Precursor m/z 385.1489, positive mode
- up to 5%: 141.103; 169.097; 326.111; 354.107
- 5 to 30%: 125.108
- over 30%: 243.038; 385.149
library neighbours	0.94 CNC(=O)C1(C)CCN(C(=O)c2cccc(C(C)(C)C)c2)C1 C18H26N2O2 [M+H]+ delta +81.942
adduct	[M+H]+
candidate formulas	C17H19F3N4O3 (+1.8 ppm), C14H23ClF6N2O (+3.4 ppm), C13H15F3N10O (+8.8 ppm); 120 CHNOPSFCl formulas within 10 ppm
formula	C17H19F3N4O3
smiles	CNC(=O)C1(C)CCN(C(=O)c2ccc3c(c2)[nH]c(=O)n3CC(F)(F)F)C1
instrument	Bruker timsTOF Pro 2
collision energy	20 eV
ccs	189.4
